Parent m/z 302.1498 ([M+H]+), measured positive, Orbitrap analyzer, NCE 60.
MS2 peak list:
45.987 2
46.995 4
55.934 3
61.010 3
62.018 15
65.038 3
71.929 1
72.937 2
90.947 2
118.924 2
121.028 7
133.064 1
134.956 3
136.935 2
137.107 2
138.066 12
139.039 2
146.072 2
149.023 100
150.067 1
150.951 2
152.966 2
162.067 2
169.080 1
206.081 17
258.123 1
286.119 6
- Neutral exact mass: 301.1426
- Elemental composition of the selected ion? C16H20N3O3+
- Formula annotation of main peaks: 206.081 C11H12NO3+; 149.023 C8H5O3+; 121.028 C7H5O2+
- Deduce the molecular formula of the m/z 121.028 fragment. C7H5O2+
- Proposed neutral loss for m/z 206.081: C5H8N2
- Deduce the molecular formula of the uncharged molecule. C16H19N3O3
- RDBE: 9
- Key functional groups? amide; benzene ring; pyrazole
- Assigned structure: Cc1cc(C)n(CC(C)NC(=O)c2ccc3c(c2)OCO3)n1
